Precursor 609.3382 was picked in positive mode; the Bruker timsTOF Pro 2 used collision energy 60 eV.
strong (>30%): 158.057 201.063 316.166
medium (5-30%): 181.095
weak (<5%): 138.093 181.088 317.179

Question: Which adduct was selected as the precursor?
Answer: [2M+Na]+
Question: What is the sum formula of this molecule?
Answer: C15H23N3O3
Question: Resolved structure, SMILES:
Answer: COCCN(C(=O)NCc1c(C)cc(C)[nH]c1=O)C1CC1
